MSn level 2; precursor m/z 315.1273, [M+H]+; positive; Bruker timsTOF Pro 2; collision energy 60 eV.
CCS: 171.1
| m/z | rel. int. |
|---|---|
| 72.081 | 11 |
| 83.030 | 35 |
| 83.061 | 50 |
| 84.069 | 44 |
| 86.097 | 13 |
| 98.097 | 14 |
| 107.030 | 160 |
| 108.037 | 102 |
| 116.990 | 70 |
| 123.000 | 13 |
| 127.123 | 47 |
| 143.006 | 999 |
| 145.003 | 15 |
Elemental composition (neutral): C15H20ClFN2O2. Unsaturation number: 6. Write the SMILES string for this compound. Fc1ccc(CN2CCN(C(CC)C(=O)O)CC2)c(Cl)c1.
